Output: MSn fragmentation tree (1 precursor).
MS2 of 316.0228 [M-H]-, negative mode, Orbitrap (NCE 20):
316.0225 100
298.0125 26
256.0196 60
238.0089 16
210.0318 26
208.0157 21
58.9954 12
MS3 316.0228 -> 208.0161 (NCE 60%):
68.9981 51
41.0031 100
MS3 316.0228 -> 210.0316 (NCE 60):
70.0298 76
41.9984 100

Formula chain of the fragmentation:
C13H15ClNO2S2- -(C3H8S2)-> C10H7ClNO2-
C13H15ClNO2S2- -(C3H6S2)-> C10H9ClNO2-
Question: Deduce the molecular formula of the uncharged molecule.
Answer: C13H16ClNO2S2
Question: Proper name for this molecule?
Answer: 3-Chloro-N-[(6-hydroxy-1,4-dithiepan-6-yl)methyl]benzamide
Question: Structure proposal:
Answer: O=C(NCC1(O)CSCCSC1)c1cccc(Cl)c1
